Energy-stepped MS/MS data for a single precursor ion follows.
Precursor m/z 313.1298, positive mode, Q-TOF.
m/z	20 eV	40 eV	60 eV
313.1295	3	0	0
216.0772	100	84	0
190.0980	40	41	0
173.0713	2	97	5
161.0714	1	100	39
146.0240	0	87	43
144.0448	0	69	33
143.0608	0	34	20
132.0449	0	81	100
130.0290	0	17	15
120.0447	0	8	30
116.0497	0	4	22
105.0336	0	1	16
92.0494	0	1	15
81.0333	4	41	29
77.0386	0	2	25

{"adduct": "[M+H]+", "formula": "C16H16N4O3", "name": "3-[(furan-2-yl)methyl]-1-[(3-methyl-4-oxo-3,4-dihydroquinazolin-2-yl)methyl]urea", "smiles": "Cn1c(CNC(=O)NCc2ccco2)nc2ccccc2c1=O"}
